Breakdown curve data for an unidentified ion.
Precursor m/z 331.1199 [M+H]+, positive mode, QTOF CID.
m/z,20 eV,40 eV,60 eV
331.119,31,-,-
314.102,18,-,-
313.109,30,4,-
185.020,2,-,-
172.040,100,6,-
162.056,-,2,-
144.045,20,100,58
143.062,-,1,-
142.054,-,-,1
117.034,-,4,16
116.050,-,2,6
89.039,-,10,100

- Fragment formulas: 313.109 C19H13N4O+, 172.040 C10H6NO2+, 144.045 C9H6NO+
- Which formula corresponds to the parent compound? C19H14N4O2
- What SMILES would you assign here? O=C(Nc1cccc(-c2ccn[nH]2)c1)c1cc2ccccc2c(=O)[nH]1
